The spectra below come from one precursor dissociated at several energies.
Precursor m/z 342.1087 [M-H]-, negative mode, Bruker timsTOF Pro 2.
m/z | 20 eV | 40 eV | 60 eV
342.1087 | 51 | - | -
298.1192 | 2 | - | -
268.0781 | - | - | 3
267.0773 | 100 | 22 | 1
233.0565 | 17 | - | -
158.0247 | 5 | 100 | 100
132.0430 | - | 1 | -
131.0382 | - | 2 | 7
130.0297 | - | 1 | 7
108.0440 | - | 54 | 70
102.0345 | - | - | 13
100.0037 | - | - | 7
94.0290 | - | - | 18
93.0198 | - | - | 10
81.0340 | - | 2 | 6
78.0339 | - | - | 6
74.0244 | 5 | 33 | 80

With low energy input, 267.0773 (C15H11N2O3-) is the prominent product ion; with high energy input, 158.0247 (C9H4NO2-) is.
Fragments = 267.0773 C15H11N2O3-; 233.0565 C11H9N2O4-; 158.0247 C9H4NO2-; 108.0440 C6H6NO-; 102.0345 C7H4N-; 94.0290 C5H4NO-; 74.0244 C2H4NO2-
Formula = C17H17N3O5
Smiles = Cn1c(C(=O)Nc2ccc(CC(=O)NCC(=O)O)cc2)cccc1=O
